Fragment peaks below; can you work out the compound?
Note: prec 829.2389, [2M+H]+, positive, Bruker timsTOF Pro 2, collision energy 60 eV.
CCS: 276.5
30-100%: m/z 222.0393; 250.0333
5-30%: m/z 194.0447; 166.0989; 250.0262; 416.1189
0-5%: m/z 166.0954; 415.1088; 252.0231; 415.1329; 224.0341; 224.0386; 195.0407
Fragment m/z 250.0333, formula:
C12H9FNO2S+
Suggest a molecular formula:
C20H19FN4O3S
Does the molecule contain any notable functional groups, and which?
amide; benzene ring; pyridine; thiazole; aryl fluoride
Elucidated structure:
Cc1sc(=O)n(CC(=O)Nc2cc(C(=O)N(C)C)ccn2)c1-c1ccc(F)cc1
